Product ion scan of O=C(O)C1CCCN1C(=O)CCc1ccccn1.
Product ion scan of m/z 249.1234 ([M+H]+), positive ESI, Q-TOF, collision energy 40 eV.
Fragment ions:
MAJOR (over 30%) at m/z 106.065 134.060.
MODERATE (5 to 30%) at m/z 78.034.
